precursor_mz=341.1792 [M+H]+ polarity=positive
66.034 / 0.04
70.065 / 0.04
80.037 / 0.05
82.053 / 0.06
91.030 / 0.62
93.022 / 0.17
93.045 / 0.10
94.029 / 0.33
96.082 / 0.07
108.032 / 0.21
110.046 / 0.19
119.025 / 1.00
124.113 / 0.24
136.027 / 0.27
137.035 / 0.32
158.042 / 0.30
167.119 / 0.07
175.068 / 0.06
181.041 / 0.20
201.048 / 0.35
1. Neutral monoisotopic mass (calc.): 340.1711
2. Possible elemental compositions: C9H22F2N10S (+0.5 ppm), C16H22F2N4O2 (+2.5 ppm), C14H28O9 (-4.1 ppm), C17H31Cl2FO (-4.9 ppm), C13H29ClN4O2S (+5.7 ppm); 41 CHNOPSFCl formulas within 10 ppm
3. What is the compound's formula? C16H22F2N4O2
4. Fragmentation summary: 201.048 C8H7F2N2O2+; 158.042 C7H6F2NO+; 137.035 C6H5N2O2+; 136.027 C6H4N2O2+; 124.113 C8H14N+
5. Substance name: 1-(1-cyclopropylpiperidin-4-yl)-3-[6-(2,2-difluoroethoxy)pyridin-2-yl]urea
6. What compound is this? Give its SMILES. C1CC(NC(=O)Nc2cccc(OCC(F)F)n2)CCN1C1CC1
7. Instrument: Bruker timsTOF Pro 2
8. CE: 60 eV
9. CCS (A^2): 175.2
